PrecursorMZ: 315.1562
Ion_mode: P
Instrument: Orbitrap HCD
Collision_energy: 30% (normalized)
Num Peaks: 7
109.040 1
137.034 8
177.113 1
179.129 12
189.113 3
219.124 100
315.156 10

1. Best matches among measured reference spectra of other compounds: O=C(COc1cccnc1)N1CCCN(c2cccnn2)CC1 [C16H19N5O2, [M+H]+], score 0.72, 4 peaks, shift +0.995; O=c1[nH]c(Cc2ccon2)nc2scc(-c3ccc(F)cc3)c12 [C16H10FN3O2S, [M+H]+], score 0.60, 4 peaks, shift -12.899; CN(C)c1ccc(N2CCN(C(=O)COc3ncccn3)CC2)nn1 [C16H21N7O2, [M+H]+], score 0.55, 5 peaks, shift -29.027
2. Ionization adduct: [M+H]+
3. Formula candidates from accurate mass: C15H18N6O2 (-0.6 ppm), C14H22N2O6 (+3.6 ppm), C9H24Cl2N8 (-3.7 ppm), C12H24F2N2O3S (+4.3 ppm), C20H23FS (-4.9 ppm); 19 CHNOPSFCl formulas within 5 ppm
4. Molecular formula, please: C15H18N6O2
5. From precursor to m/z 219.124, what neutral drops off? C4H4N2O
6. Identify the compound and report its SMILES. O(CC(=O)NCc1nccc(N2CCCC2)n1)c1ncccn1
